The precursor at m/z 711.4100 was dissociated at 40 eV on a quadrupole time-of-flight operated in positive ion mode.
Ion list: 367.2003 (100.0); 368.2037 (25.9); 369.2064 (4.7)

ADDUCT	[2M+Na]+
NEUTRAL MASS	344.2100
FORMULA	C20H28N2O3
